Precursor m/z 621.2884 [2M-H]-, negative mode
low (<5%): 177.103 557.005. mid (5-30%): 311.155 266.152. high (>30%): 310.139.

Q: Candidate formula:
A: C14H21N3O5
Q: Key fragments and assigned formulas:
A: 310.139 C14H20N3O5-; 266.152 C13H20N3O3-; 177.103 C10H13N2O-
Q: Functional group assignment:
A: carboxylic acid, amide, methoxy, pyrazole
Q: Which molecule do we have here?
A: (2R)-2-{[(2S,3S)-2-[1-(2-methoxyethyl)-1H-pyrazol-4-yl]oxolan-3-yl]formamido}propanoic acid
Q: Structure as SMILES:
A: COCCn1cc(C2OCCC2C(=O)NC(C)C(=O)O)cn1
Q: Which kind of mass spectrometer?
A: Bruker timsTOF Pro 2
Q: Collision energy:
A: stepped 20/40/60 eV
Q: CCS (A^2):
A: 238.3
